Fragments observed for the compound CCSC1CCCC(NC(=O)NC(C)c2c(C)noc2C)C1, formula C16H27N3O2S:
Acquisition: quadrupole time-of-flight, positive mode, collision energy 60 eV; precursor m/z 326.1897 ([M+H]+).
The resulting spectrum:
141.1020 6 C7H13N2O+
124.0756 5 C7H10NO+
98.0953 12 C6H12N+
82.0655 100 C5H8N+
81.0706 41 C6H9+
81.0570 8 C5H7N+
80.0491 4 C5H6N+
79.0562 10
79.0537 6 C6H7+
67.0412 9 C4H5N+
